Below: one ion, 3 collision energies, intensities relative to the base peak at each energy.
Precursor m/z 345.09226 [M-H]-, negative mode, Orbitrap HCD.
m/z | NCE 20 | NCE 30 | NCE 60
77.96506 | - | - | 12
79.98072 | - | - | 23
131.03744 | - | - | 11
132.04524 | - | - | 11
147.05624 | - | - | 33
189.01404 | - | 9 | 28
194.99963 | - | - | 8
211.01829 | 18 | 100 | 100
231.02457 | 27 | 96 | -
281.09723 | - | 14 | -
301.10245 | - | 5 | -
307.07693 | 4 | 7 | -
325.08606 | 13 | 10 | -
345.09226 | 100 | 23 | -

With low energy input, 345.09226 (C14H18FN2O5S-) is the prominent product ion; with high energy input, 211.01829 (C8H7N2O3S-) is.
{"fragments": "325.08606 C14H17N2O5S-; 231.02457 C8H8FN2O3S-; 211.01829 C8H7N2O3S-; 189.01404 C6H6FN2O2S-; 132.04524 C8H6NO-; 131.03744 C8H5NO-; 79.98072 H2NO2S-; 77.96506 NO2S-", "formula": "C14H19FN2O5S", "smiles": "c1c(S(=O)(=O)NC(C)(C)CCC(=O)O)ccc(F)c1NC(C)=O", "name": "4-(3-acetamido-4-fluorobenzenesulfonamido)-4-methylpentanoic acid"}
